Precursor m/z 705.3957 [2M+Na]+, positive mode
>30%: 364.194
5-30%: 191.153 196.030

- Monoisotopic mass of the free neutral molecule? 341.2027
- Which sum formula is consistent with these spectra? C16H25F2N5O
- What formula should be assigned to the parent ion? C32H50F4N10NaO2+
- Product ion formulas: 196.030 C6H5F2N3NaO+
- Annotated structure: O=C(Nc1ccn(CC(F)F)n1)N1CCN(C2CCCCC2)CC1
- MS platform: Bruker timsTOF Pro 2
- Energy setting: 40 eV
- CCS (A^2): 278.6
